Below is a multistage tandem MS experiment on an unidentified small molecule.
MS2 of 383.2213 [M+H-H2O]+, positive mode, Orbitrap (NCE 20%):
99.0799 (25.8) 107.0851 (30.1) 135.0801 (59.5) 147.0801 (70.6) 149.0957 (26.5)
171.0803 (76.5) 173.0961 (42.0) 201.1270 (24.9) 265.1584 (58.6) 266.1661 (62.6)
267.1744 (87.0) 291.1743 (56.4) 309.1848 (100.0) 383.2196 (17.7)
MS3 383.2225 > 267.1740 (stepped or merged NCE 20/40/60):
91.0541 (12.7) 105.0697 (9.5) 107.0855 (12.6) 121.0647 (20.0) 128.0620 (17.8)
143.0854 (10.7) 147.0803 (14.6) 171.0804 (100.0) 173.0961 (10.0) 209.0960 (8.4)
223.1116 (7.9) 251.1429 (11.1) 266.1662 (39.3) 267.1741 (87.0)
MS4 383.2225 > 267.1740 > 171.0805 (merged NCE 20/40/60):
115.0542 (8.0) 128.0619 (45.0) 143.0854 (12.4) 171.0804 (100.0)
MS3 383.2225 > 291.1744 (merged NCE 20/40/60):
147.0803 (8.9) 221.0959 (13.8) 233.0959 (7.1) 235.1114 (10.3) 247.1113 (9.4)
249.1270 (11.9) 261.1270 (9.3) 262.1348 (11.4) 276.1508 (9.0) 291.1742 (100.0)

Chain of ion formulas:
C24H31O4+ -(C5H8O3)-> C19H23O+ -(C7H12)-> C12H11O+
C24H31O4+ -(C3H8O3)-> C21H23O+
Q: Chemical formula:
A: C24H32O5
Q: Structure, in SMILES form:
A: CCC(=O)OC1(C(C)=O)CCC2C3CCC4=CC(=O)C=CC4(C)C3C(O)CC21C
Q: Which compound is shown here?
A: deprodone propionate
